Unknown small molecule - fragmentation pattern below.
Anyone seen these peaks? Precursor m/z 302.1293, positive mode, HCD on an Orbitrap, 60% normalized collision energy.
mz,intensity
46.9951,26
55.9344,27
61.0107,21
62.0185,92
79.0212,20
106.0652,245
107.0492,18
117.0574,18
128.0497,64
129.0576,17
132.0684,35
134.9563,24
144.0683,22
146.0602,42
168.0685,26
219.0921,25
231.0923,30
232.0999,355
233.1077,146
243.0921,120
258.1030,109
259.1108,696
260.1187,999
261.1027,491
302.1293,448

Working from [M+H]+: M = 302.1293 - 1.0073 = 301.1220 Da.
Formula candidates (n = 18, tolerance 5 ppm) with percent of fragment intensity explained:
C8H20FN5O4S +0.1 ppm, 88%
C19H15N3O +1.7 ppm, 94%
C9H13F2N9O +3.0 ppm, 93%
C19H15N3O is favoured by the fragmentation data (+1.7 ppm; RDBE 14).
The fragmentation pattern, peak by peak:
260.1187 C17H14N3+, loss of ketene (C2H2O)
258.1030 C17H12N3+, loss of C2H4O
243.0921 C17H11N2+, loss of C2H5NO
106.0652 C7H8N+, loss of C12H8N2O
So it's CC(=O)Nc1ccc(-c2cn3ccc4ccccc4c3n2)cc1, which fits C19H15N3O.
